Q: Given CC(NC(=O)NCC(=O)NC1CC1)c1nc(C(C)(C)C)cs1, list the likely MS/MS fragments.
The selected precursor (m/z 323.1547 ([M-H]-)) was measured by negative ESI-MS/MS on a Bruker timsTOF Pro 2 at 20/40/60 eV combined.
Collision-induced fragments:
peak_list = [(111.056, 10), (113.073, 100), (139.051, 7), (323.155, 11)]
